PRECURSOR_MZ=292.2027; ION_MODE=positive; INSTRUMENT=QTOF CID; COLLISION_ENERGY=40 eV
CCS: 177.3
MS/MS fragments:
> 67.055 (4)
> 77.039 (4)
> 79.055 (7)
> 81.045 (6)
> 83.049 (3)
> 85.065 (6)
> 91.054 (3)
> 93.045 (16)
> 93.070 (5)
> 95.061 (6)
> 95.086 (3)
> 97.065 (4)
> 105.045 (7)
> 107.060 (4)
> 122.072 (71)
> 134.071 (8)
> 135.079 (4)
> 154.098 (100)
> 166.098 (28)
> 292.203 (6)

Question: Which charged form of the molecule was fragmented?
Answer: [M+H]+
Question: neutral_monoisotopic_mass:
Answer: 291.1947
Question: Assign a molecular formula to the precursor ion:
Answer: C16H26N3O2+
Question: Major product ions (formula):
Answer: 166.098 C8H12N3O+, 154.098 C7H12N3O+, 134.071 C7H8N3+, 122.072 C6H8N3+, 93.045 C5H5N2+
Question: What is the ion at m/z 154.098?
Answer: C7H12N3O+
Question: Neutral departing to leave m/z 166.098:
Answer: C8H14O
Question: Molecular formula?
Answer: C16H25N3O2
Question: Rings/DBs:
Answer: 6
Question: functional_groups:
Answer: methoxy; pyrimidine
Question: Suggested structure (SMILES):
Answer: n1c(C)cc(NC(C2CC2)C2CCCCO2)nc1COC
